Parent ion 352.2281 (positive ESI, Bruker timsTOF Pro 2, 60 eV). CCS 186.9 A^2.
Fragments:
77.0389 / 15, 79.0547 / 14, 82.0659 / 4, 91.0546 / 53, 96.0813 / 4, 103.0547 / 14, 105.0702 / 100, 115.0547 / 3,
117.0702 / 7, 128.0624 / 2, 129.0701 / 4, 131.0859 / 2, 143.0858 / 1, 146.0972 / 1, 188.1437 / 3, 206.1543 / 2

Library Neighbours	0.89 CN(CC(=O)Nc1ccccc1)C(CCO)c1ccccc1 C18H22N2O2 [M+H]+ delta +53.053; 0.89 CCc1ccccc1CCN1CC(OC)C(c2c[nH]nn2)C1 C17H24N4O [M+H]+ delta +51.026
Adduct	[M+H]+
Candidate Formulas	C14H31FN5O2P (+2.5 ppm), C23H29NO2 (+2.8 ppm), C13H27F2N7O2 (+4.0 ppm); 23 CHNOPSFCl formulas within 10 ppm
Formula	C23H29NO2
Precursor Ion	C23H30NO2+
Diagnostic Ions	91.0546 = benzyl/tropylium, 77.0389 = phenyl
Groups	amide, alcohol, benzene ring, piperidine
Smiles	C1CN(C(=O)CC(C)c2ccccc2)CCC1(CO)Cc1ccccc1
